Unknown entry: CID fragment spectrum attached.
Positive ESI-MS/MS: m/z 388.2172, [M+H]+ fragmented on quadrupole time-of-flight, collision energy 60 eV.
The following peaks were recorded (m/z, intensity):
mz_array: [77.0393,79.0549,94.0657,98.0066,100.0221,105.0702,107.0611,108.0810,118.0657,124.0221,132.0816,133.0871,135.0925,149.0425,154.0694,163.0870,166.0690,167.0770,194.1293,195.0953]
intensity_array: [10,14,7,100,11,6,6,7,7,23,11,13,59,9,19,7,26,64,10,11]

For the [M+H]+ case the neutral comes to 388.2172 - 1.0073 = 387.2099 Da.
formula_candidates=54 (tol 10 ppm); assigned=C20H29N5OS; error=+1.7 ppm; rdbe=9
Explained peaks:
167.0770 C9H13NS+, loss of C11H17N4O
166.0690 C9H12NS+, loss of C11H18N4O
154.0694 C8H12NS+, loss of C12H18N4O
135.0925 C8H11N2+, loss of C12H19N3OS
133.0871 C9H11N+, loss of C11H19N4OS
124.0221 C6H6NS+, loss of C14H24N4O
98.0066 C4H4NS+, loss of C16H26N4O
Cleavage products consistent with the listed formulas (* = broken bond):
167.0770 *Cc1cnc(C2CCCC2)s1
166.0690 *Cc1cnc(C2CCCC2)s1
154.0694 *c1cnc(C2CCCC2)s1
98.0066 *Cc1cnc(*)s1
ID: C1(c2cnn(C)c2C)C(CNCc2cnc(C3CCCC3)s2)CC(=O)N1C  FORMULA: C20H29N5OS
